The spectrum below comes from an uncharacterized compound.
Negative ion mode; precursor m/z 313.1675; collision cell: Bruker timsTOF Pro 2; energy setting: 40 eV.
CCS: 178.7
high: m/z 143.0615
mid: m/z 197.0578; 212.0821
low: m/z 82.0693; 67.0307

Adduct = [M-H]-
Formula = C17H22N4O2
Smiles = CC(NC(=O)N1CCCC1CO)c1cccc(-n2cccn2)c1
Name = (2R)-2-(hydroxymethyl)-N-{1-[3-(1H-pyrazol-1-yl)phenyl]ethyl}pyrrolidine-1-carboxamide
